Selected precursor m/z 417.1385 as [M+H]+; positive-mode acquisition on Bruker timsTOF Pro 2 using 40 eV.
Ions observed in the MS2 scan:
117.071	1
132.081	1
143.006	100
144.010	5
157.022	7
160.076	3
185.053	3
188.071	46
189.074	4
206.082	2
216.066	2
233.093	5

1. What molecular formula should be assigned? C22H22ClFN2O3
2. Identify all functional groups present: amide; methoxy; benzene ring; pyridine; aryl fluoride; aryl chloride
3. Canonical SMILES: COc1cccc2c(=O)c(C)c(C(=O)NC(c3ccc(Cl)cc3F)C(C)C)[nH]c12
